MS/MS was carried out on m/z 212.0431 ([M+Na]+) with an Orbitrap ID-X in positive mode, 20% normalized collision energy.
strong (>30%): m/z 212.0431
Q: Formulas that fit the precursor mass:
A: C9H7N3O2 (+0.3 ppm), C6H11ClF3N (+3.5 ppm), C4H10F3N3S (-4.6 ppm)
Q: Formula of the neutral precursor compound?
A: C9H7N3O2
Q: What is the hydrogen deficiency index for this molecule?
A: 8
